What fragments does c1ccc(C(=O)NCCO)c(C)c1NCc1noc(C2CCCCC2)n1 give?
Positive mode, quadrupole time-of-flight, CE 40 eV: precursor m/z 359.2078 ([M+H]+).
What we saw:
118.0658 = 50 | 120.0813 = 35 | 133.0766 = 16 | 145.0766 = 14 | 146.0609 = 44 | 160.0862 = 25 | 162.1035 = 20 | 172.0765 = 63 | 189.1031 = 100 | 207.1135 = 29 | 270.1613 = 14 | 298.1559 = 19
